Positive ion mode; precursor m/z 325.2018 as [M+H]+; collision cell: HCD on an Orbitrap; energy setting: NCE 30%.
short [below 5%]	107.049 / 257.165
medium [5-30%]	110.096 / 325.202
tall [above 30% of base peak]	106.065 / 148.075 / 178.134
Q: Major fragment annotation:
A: 178.134 C10H16N3+, 148.075 C9H10NO+, 106.065 C7H8N+
Q: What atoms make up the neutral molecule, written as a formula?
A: C19H24N4O
Q: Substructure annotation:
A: amide, tertiary amine, benzene ring, piperidine, pyrrolidine, pyrazole
Q: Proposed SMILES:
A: CC(=O)Nc1ccc(CN2C3CCC2CC(n2cccn2)C3)cc1
